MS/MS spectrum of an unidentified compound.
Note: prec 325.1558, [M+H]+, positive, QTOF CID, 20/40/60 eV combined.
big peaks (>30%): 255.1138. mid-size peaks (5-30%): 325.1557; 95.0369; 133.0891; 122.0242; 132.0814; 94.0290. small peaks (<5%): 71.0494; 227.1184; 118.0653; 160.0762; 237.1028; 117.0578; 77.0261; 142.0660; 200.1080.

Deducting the [M+H]+ adduct from the precursor gives 325.1558 - 1.0073 = 324.1485 Da.
Entry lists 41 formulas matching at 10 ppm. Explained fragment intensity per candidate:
C19H20N2O3 +3.5 ppm, 100%
C13H21N6O2P +6.7 ppm, 100%
C12H17FN8O2 +8.2 ppm, 100%
Rather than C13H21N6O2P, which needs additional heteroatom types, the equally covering C19H20N2O3 is selected (+3.5 ppm, RDBE 11).
Main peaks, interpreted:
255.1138 C15H15N2O2+, loss of C4H6O
133.0891 C9H11N+, loss of C10H10NO3
132.0814 C9H10N+, loss of C10H11NO3
122.0242 C6H4NO2+, loss of C13H17NO
95.0369 C5H5NO+, loss of C14H16NO2
94.0290 C5H4NO+, loss of C14H17NO2
71.0494 C4H7O+, loss of C15H14N2O2
Explained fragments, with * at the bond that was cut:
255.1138 *Oc1cc(C(=O)N2CCc3c(C)cccc32)ccn1
133.0891 *N1CCc2c(C)cccc21
132.0814 *N1CCc2c(C)cccc21
122.0242 *Oc1cc(C(*)=O)ccn1
Pretty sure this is Cc1cccc2c1CCN2C(=O)c1ccnc(OC2CCOC2)c1 - formula checks out as C19H20N2O3.
